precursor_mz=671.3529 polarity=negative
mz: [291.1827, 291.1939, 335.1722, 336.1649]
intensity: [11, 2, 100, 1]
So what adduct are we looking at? [2M-H]-. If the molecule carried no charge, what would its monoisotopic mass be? 336.1798. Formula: C16H24N4O4. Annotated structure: C1CCCC(OCC(=O)N2Cc3nnc(C)n3CC2C(=O)O)C1C. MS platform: Bruker timsTOF Pro 2. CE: 20 eV. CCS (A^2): 255.1.
